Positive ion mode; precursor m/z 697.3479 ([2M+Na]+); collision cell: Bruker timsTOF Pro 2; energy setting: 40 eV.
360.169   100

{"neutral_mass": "337.1790", "formula": "C20H23N3O2", "fragments": "360.169 C20H23N3NaO2+"}
